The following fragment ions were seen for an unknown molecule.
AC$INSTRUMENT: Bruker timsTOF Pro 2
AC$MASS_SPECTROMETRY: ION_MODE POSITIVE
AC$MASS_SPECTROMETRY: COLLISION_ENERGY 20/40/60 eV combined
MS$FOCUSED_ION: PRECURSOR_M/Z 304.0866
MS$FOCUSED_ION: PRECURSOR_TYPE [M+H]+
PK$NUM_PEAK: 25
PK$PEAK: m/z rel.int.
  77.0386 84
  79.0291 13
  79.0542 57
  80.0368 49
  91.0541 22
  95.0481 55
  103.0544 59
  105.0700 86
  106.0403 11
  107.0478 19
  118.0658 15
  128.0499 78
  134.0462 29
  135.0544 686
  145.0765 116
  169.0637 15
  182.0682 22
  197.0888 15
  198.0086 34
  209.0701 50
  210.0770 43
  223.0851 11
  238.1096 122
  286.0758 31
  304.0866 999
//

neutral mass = 303.0790
precursor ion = C13H14N5O2S+
fragments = 105.0700 C8H9+, 103.0544 C8H7+, 77.0386 C6H5+
diagnostic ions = 91.0541 = benzyl/tropylium, 77.0386 = phenyl
formula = C13H13N5O2S
rdbe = 10
groups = aniline nitrogen, sulfonamide, benzene ring, pyrimidine
smiles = CCc1ccc(S(=O)(=O)Nc2nc3ncccn3n2)cc1
